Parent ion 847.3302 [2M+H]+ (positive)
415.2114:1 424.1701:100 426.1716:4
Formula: C23H25N3O3S
Instrument: Bruker timsTOF Pro 2
Collision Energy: 20 eV
Ccs: 276.2
